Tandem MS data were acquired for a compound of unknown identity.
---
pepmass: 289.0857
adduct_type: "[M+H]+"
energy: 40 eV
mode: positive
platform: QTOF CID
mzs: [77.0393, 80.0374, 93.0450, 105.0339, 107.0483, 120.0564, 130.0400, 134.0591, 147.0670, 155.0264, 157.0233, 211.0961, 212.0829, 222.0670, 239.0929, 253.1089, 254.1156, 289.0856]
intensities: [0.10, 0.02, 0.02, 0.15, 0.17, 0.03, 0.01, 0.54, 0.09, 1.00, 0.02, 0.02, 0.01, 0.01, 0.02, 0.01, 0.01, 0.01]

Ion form [M+H]+; neutral M computed as 289.0857 - 1.0073 = 288.0784.
Mass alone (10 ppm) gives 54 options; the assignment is C14H13ClN4O, error +2.2 ppm, RDBE 10.
Diagnostic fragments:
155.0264 C8H8ClO+, loss of C6H6N4
134.0591 C8H8NO+, loss of C6H6ClN3
107.0483 C7H7O+, loss of C7H7ClN4; hydroxybenzyl
105.0339 C7H5O+, loss of C7H9ClN4
77.0393 C6H5+, loss of C8H9ClN4O; phenyl
Fragment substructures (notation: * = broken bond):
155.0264 *Cc1ccc(OC)c(Cl)c1
134.0591 *NCc1ccc(OC)c(*)c1
107.0483 *c1ccc(OC)c(*)c1
105.0339 *c1ccc(OC)c(*)c1
Structure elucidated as COc1ccc(CNc2cnc3[nH]ncc3c2)cc1Cl; its formula is C14H13ClN4O.
